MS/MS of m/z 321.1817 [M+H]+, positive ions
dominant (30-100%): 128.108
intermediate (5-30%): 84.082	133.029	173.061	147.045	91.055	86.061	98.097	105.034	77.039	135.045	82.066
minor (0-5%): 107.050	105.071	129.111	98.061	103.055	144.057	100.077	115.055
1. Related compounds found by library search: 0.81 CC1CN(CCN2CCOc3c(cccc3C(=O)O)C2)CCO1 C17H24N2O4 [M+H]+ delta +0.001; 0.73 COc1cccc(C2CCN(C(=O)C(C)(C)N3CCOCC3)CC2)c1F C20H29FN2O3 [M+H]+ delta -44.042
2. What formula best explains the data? C17H24N2O4
3. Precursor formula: C17H25N2O4+
4. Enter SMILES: CC(CN1CCOCC1)N1CCOc2c(cccc2C(=O)O)C1
5. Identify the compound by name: 4-[1-(morpholin-4-yl)propan-2-yl]-2,3,4,5-tetrahydro-1,4-benzoxazepine-9-carboxylic acid
6. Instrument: Bruker timsTOF Pro 2
7. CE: 60 eV
8. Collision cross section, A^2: 167.8
